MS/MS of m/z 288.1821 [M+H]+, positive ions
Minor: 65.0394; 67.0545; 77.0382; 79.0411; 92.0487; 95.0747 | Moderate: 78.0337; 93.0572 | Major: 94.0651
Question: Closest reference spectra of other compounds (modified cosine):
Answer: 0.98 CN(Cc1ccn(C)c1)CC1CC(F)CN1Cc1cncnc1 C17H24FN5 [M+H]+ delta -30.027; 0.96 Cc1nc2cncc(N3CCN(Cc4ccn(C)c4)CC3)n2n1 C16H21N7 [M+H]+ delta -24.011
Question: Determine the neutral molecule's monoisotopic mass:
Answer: 287.1746
Question: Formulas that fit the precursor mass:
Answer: C7H23ClFN9 (-0.3 ppm), C15H21N5O (+0.7 ppm), C12H22FN5O2 (-3.2 ppm), C13H26N3O2P (-5.0 ppm), C10H21F4N5 (+5.3 ppm); 9 CHNOPSFCl formulas within 10 ppm
Question: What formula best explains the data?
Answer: C15H21N5O
Question: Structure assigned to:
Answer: 3-(3-{[(1-methyl-1H-pyrrol-3-yl)methyl]amino}piperidin-1-yl)-1,2-dihydropyrazin-2-one
Question: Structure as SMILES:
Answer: Cn1ccc(CNC2CCCN(c3ncc[nH]c3=O)C2)c1
Question: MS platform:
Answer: Bruker timsTOF Pro 2
Question: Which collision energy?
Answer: 60 eV
Question: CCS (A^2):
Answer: 167.2
